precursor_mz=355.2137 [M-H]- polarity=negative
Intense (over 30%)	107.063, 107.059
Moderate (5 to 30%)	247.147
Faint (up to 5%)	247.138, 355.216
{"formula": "C20H28N4O2", "precursor_ion": "C20H27N4O2-", "fragments": "247.147 C14H19N2O2-; 107.063 C6H7N2-", "smiles": "CC(=O)NC1(CNC(=O)Nc2ccnc(C)c2)C2CC3CC(C2)CC1C3", "instrument": "Bruker timsTOF Pro 2", "collision_energy": "stepped 20/40/60 eV", "ccs": "192.3"}
